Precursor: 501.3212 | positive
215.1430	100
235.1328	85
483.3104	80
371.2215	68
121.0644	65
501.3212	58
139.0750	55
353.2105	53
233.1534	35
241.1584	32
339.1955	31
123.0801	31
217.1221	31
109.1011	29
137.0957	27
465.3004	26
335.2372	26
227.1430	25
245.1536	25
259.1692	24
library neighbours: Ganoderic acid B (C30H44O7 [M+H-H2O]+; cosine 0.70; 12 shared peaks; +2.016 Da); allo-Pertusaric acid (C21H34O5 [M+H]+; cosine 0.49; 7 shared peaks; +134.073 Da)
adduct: [M+H-H2O]+
formula: C30H46O7
np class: Terpenoids / Triterpenoids
smiles: CC(CC(=O)CC(C)C1CC(O)C2(C)C3=C(C(=O)CC12C)C1(C)CCC(O)C(C)(C)C1CC3O)C(=O)O
name: Ganoderic Acid C2
main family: Ganodermataceae
instrument: Orbitrap ID-X
collision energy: NCE 30%
